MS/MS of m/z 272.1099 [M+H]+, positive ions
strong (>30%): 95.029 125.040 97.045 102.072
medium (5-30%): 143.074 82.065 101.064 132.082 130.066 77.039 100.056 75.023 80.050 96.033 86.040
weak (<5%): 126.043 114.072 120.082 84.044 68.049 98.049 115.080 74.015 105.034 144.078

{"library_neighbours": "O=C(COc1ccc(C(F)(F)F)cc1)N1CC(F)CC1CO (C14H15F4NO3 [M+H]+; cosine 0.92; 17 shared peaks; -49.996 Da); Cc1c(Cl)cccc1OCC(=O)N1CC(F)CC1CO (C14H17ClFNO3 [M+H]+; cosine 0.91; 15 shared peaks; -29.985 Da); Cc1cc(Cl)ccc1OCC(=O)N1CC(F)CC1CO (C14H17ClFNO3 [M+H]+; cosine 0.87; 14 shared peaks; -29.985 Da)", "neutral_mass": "271.1020", "formula": "C13H15F2NO3", "diagnostic_ions": "77.039 = phenyl", "name": "1-[(2S,4S)-4-fluoro-2-(hydroxymethyl)pyrrolidin-1-yl]-2-(3-fluorophenoxy)ethan-1-one", "smiles": "O=C(COc1cccc(F)c1)N1CC(F)CC1CO", "instrument": "Bruker timsTOF Pro 2", "collision_energy": "40 eV", "ccs": "159.2"}
